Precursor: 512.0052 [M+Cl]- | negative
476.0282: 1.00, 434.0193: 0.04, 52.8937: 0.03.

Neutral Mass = 477.0358
Formula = C20H20BrN3O4S
Name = N-[4-(3-{[(4-BROMOPHENYL)METHYL]SULFAMOYL}-4-METHYLPHENYL)-3-METHYL-1,2-OXAZOL-5-YL]ACETAMIDE
Smiles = O=S(=O)(NCc1ccc(Br)cc1)c1cc(-c2c(C)noc2NC(C)=O)ccc1C
Instrument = Orbitrap ID-X
Collision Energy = NCE 15
